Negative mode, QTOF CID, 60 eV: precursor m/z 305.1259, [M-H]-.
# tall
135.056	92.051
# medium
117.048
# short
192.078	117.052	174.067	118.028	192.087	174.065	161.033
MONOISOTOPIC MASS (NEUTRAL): 306.1328
Proposed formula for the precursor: C14H17N4O4-
Write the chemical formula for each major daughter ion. 192.078 C9H10N3O2-; 135.056 C7H7N2O-; 117.048 C7H5N2-; 92.051 C6H6N-
Composition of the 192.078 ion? C9H10N3O2-
Precursor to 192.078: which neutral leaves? C5H7NO2
MolecularFormula: C14H18N4O4
Ring/double-bond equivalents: 8
Which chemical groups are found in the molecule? amide, urea, benzene ring
Translate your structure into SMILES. CCCC(=O)NCC(=O)Nc1cccc(C(=O)NC(N)=O)c1
Chemical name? N-[({3-[(carbamoylamino)carbonyl]phenyl}carbamoyl)methyl]butanamide
